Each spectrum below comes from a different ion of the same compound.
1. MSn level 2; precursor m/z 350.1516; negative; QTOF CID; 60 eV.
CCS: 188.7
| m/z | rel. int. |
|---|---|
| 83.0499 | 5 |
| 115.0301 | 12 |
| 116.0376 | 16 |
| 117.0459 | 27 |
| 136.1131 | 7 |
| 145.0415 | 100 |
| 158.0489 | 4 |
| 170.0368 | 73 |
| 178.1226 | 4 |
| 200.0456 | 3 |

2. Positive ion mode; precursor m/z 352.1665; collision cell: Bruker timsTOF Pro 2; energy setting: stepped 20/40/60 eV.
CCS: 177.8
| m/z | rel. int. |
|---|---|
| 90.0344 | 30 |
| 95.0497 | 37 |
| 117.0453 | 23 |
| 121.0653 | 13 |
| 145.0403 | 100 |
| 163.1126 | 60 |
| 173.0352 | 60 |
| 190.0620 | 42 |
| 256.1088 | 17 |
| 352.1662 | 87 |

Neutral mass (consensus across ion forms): 351.1589 from 350.1516 as [M-H]-, 351.1592 from 352.1665 as [M+H]+
Q: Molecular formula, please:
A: C20H21N3O3
Q: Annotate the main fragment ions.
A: from the [M+H]+ precursor, 190.0620 C9H8N3O2+; 173.0352 C9H5N2O2+; 163.1126 C11H15O+; 145.0403 C8H5N2O+; 95.0497 C6H7O+
Q: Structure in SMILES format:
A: Cc1ccc(C2CCCCCN2C(=O)c2n[nH]c3ccccc3c2=O)o1
